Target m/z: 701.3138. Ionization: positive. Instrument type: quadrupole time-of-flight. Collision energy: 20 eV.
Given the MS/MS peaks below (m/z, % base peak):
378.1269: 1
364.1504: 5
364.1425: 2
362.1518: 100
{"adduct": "[2M+Na]+", "formula": "C16H25N3O3S"}
